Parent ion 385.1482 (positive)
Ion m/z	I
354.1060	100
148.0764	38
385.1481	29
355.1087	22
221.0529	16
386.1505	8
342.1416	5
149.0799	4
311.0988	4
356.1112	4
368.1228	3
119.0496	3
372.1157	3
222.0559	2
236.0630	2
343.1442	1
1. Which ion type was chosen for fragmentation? [M+H]+
2. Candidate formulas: C20H18F2N4O2 (+3.0 ppm), C13H21N8O4P (-3.7 ppm), C12H25F4N2O5P (-7.3 ppm); 126 CHNOPSFCl formulas within 10 ppm
3. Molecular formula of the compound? C20H18F2N4O2
4. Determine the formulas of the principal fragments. 354.1060 C19H14F2N3O2+, 311.0988 C18H13F2N2O+, 221.0529 C11H7F2N2O+
5. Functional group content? amide, benzene ring, pyrazole, aryl fluoride
6. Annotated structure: CNC(=O)c1cccc(CNC(=O)c2nn(-c3c(F)cccc3F)cc2C)c1
7. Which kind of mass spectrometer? Bruker timsTOF Pro 2
8. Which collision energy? 20 eV
9. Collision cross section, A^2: 184.4
